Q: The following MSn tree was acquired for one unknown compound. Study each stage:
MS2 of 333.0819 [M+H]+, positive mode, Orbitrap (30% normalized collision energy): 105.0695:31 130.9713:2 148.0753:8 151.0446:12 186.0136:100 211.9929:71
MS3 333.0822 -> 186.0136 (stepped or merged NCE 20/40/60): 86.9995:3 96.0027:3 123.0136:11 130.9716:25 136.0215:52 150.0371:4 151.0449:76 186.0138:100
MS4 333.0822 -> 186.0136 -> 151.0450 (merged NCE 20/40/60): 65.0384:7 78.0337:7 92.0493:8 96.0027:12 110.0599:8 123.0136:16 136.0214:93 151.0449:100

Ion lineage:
C17H18ClN2OS+ -(C9H9NO)-> C8H9ClNS+ -(Cl)-> C8H9NS+
Q: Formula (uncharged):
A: C17H17ClN2OS
Q: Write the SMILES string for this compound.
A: CCn1c(C(=O)NCCc2ccccc2)cc2sc(Cl)cc21
